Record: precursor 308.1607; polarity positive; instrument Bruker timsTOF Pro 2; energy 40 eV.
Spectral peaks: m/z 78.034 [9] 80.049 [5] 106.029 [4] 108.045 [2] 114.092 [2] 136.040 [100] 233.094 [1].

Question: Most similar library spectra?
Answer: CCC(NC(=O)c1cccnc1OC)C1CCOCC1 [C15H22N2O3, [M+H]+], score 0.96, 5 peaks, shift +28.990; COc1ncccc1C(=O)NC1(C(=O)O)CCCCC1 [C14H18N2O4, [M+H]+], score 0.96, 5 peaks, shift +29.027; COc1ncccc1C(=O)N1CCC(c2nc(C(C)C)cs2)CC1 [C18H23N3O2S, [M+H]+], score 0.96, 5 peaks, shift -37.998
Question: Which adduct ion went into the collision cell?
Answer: [M+H]+
Question: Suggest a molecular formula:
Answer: C15H21N3O4
Question: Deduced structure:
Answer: CNC(=O)C1(COC)CCCN1C(=O)c1cccnc1OC
